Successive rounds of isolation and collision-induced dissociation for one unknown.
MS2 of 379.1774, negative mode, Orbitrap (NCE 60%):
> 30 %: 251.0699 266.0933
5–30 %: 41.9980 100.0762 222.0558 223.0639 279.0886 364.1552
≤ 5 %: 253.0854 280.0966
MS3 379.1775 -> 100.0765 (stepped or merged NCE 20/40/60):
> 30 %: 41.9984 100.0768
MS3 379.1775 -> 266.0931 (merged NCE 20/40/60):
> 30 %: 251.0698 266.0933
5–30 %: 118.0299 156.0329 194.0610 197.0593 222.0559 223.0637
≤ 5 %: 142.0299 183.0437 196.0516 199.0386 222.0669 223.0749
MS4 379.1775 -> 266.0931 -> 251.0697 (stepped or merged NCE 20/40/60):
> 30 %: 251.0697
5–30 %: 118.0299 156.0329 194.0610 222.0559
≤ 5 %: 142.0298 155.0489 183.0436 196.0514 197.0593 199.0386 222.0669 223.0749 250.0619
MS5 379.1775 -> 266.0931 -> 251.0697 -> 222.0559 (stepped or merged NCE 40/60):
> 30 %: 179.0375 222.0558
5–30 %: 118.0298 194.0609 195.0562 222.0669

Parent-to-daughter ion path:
C21H23N4O3- -(C16H13N3O2)-> C5H10NO-
C21H23N4O3- -(C6H11NO)-> C15H12N3O2- -(CH3)-> C14H9N3O2- -(HN2)-> C14H8NO2-
Question: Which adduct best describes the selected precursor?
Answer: [M-H]-
Question: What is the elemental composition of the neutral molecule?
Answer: C21H24N4O3
Question: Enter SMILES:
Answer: COc1ccc(-c2cc3nc4c(c(=O)n3[nH]2)CN(C(=O)CC(C)C)CC4)cc1
